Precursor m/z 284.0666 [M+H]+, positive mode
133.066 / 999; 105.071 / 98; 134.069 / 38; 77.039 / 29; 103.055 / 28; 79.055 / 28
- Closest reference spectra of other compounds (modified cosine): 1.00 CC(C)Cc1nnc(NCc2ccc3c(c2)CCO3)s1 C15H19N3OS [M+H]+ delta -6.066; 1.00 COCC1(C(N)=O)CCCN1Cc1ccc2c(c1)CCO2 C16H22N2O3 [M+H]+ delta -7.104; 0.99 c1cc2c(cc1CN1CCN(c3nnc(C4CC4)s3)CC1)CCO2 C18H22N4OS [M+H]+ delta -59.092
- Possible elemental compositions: C12H11F2N3OS (+0.8 ppm), C10H13F3NO3P (+2.9 ppm), C9H9F4N3O3 (+4.7 ppm), C9H18ClN3OS2 (+4.7 ppm), C14H9F4NO (-9.6 ppm); 36 CHNOPSFCl formulas within 10 ppm
- Based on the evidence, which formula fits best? C12H11F2N3OS
- Detected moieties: benzene ring
- Output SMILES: FC(F)c1nnc(NCc2ccc3c(c2)CCO3)s1
- Which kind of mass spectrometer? Bruker timsTOF Pro 2
- Which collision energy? 40 eV
- CCS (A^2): 232.2
